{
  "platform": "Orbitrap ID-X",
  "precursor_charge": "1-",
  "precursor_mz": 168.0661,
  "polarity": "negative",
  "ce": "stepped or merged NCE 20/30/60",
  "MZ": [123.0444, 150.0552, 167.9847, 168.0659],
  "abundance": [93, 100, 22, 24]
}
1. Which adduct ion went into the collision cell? [M-H]-
2. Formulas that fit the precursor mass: C6H13F2NS (-1.8 ppm), C8H11NO3 (-3.1 ppm)
3. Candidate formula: C8H11NO3
4. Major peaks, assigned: 150.0552 C8H8NO2-, 123.0444 C7H7O2-
5. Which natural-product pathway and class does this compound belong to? Alkaloids > Tyrosine alkaloids
6. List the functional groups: phenol; alcohol; primary amine; benzene ring
7. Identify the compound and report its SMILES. NCC(O)c1ccc(O)c(O)c1
8. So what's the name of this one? norepinephrine
9. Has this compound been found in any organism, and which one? Vicia faba, Portulaca oleracea, Homo sapiens, Portulaca grandiflora
